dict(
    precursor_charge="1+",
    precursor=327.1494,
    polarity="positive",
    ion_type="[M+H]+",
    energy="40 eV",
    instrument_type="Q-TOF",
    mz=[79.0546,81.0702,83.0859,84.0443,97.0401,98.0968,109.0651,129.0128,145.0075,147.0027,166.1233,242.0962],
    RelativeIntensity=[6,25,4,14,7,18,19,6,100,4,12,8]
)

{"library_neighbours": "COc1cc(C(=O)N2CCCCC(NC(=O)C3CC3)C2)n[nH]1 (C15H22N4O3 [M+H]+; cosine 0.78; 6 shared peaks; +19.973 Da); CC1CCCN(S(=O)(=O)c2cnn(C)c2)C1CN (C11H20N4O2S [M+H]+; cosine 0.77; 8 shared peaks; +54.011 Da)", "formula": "C14H22N4O3S", "fragments": "145.0075 C4H5N2O2S+, 109.0651 C7H9O+, 81.0702 C6H9+", "groups": "amide, sulfonamide, pyrazole", "smiles": "C=CCNC(=O)C1(NS(=O)(=O)c2cnn(C)c2)CCCCC1"}
